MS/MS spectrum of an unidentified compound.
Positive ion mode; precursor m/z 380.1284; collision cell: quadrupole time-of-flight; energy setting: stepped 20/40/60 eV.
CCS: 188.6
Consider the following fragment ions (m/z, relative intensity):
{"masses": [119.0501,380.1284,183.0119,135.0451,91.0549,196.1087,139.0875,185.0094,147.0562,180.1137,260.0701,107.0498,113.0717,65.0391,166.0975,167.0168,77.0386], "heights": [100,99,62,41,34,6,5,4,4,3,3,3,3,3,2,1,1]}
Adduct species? [M+H]+
Formula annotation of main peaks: 260.0701 C9H14N3O4S+; 196.1087 C9H14N3O2+; 183.0119 C8H7O3S+; 180.1137 C9H14N3O+; 147.0562 C8H7N2O+; 139.0875 C7H11N2O+; 119.0501 C8H7O+; 91.0549 C7H7+
What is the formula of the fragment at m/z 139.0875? C7H11N2O+
Q: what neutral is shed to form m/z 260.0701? C8H8O
Give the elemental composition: C17H21N3O5S
How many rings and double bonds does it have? 9
Can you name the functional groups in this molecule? sulfonamide; benzene ring; morpholine
Compound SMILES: c12ccc(S(=O)(=O)N3CCOC(c4nnc(C(C)C)o4)C3)cc1CCO2
